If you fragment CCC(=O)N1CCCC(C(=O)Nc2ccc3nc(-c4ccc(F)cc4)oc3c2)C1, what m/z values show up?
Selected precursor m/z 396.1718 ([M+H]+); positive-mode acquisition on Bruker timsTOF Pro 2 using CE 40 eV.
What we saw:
Major, > 30 %: 112.0763 [C6H10NO+] 84.0812 [C5H10N+]. Moderate, 5–30 %: 229.0781 [C13H10FN2O+] 140.1079 [C8H14NO+] 322.1363 [C19H17FN3O+]. Minor, ≤ 5 %: 168.1026 255.0566 [C14H8FN2O2+] 340.1464 [C19H19FN3O2+].
Ion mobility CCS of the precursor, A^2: 200.6
